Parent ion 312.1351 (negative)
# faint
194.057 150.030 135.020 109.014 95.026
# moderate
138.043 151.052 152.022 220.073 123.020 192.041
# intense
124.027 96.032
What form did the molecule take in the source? [M-H]-. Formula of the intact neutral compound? C17H19N3O3. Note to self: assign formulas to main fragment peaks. 152.022 C6H4N2O3-, 124.027 C5H4N2O2-, 96.032 C4H4N2O-. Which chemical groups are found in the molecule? amide, benzene ring, pyrrolidine, pyrimidine. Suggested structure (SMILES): Cn1c(=O)[nH]cc(C(=O)N2CCCC2Cc2ccccc2)c1=O. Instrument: Bruker timsTOF Pro 2. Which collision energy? 60 eV. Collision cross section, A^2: 187.1.
